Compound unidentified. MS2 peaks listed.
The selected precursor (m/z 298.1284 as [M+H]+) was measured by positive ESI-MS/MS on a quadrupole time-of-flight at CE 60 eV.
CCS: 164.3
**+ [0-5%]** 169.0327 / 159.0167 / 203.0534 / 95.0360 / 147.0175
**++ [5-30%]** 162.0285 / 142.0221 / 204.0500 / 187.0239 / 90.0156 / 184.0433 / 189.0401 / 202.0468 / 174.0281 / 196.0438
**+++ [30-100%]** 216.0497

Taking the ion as [M+H]+, the neutral mass is 298.1284 - 1.0073 = 297.1211 Da.
Considering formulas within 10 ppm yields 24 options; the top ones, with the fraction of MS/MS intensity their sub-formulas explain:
C8H20FN7S2 +1.9 ppm, 95%
C13H14F3N5 +3.3 ppm, 97%
C15H15N5O2 -4.9 ppm, 84%
C10H21ClFN5S +7.1 ppm, 85%
Best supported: C13H14F3N5, mass error +3.3 ppm, RDBE 8.
My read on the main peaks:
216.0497 C7H5F3N5+, loss of C6H10
204.0500 C6H5F3N5+, loss of C7H10
196.0438 C7H4F2N5+, loss of C6H11F
189.0401 C6H4F3N4+, loss of C7H11N
187.0239 C6H2F3N4+, loss of C7H13N
184.0433 C6H4F2N5+, loss of C7H11F
169.0327 C6H3F2N4+, loss of C7H12FN
Spectrum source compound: FC(F)(F)c1cc(N2CC3CCCC3C2)n2ncnc2n1, C13H14F3N5.
A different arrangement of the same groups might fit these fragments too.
